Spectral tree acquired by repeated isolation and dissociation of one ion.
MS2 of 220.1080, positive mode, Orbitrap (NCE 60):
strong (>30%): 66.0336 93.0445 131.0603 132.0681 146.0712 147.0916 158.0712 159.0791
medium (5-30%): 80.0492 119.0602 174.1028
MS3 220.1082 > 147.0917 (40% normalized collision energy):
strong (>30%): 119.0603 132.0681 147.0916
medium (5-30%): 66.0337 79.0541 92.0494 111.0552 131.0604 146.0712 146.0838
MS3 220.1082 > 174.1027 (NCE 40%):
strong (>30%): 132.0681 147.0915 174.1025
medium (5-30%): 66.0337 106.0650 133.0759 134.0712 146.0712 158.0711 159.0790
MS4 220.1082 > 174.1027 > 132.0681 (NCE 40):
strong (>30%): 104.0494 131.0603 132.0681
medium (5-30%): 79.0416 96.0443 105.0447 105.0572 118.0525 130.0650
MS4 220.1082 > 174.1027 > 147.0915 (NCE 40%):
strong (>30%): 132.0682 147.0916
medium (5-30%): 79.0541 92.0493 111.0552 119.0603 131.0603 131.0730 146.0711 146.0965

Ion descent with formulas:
C11H14N3O2+ -(CH2O2)-> C10H12N3+ -(C2H4N)-> C8H8N2+
C11H14N3O2+ -(CH2O2)-> C10H12N3+ -(CHN)-> C9H11N2+
How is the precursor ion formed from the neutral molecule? [M+H]+
What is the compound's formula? C11H13N3O2
Structural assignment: OC(=O)c1cc(C)n2ncc(C(C)C)c2n1
